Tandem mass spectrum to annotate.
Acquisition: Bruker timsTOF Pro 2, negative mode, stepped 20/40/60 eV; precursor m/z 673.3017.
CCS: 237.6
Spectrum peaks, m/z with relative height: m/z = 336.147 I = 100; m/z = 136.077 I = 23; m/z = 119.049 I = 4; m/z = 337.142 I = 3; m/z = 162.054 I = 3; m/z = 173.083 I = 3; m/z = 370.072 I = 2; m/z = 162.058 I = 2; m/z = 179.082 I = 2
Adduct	[2M-H]-
Neutral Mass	337.1539
Precursor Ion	C36H37N10O4-
Fragments	336.147 C18H18N5O2-; 136.077 C8H10NO-; 119.049 C8H7O-
Formula	C18H19N5O2
Rdbe	12
Groups	phenol, urea, benzene ring, pyridine, pyrazole
Smiles	CC(NC(=O)Nc1ccn(Cc2ccccn2)n1)c1cccc(O)c1
